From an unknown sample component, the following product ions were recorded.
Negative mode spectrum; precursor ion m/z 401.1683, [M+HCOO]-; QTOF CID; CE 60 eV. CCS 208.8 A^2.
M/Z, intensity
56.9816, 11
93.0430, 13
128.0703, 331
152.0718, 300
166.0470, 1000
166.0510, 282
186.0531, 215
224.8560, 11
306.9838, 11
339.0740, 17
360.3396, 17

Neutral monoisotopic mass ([M+HCOO]-): 401.1683 - 44.9982 = 356.1701 Da
Formula: C18H23F3N2O2, -3.0 ppm, RDBE 7 (one of 58 candidates at 10 ppm).
Main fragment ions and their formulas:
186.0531 C9H7F3N-, loss of C10H17NO4
166.0470 C9H6F2N-, loss of C10H18FNO4
152.0718 C8H10NO2-, loss of C11H14F3NO2
Structure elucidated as O=C(NC1CCN(Cc2ccc(C(F)(F)F)cc2)C1)C1CCOCC1; its formula is C18H23F3N2O2.
